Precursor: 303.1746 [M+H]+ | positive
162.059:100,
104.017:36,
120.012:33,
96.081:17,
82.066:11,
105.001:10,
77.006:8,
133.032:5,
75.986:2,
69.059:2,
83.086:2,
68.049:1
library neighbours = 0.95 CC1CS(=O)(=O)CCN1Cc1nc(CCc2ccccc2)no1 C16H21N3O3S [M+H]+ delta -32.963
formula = C14H26N2O3S
precursor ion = C14H27N2O3S+
smiles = CC1CS(=O)(=O)CCN1CC(=O)N(C)C1CCCCC1
instrument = Bruker timsTOF Pro 2
collision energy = 60 eV
ccs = 177.2
